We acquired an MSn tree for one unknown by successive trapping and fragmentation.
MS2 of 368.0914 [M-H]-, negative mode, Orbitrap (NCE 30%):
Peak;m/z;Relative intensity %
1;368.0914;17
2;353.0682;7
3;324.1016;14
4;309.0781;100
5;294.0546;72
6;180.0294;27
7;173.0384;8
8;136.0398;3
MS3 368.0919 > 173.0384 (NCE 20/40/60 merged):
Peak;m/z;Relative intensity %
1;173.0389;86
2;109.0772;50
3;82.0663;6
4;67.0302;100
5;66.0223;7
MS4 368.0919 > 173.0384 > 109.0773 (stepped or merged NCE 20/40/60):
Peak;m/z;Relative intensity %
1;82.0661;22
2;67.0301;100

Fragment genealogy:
C15H18N3O6S- -(C9H9NO4)-> C6H9N2O2S- -(O2S)-> C6H9N2-
FORMULA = C15H19N3O6S
SMILES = O(C)c1c(NS(=O)(=O)c2cnn(C(C)C)c2)cc(C(=O)O)cc1OC
